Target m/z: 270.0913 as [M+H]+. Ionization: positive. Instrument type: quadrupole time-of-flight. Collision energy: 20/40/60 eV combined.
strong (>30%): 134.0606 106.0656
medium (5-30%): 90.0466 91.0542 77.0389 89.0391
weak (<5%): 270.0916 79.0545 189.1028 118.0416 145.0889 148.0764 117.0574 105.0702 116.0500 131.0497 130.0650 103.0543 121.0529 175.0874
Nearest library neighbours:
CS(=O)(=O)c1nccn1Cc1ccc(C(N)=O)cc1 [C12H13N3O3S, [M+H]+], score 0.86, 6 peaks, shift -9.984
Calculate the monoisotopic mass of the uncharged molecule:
269.0834
Anyone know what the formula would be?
C11H15N3O3S
Identify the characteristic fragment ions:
91.0542 = benzyl/tropylium; 77.0389 = phenyl
rdbe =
6
Substructure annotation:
amide, sulfonamide, benzene ring
Suggested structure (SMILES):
NC(=O)c1ccc(CN(C2CC2)S(N)(=O)=O)cc1
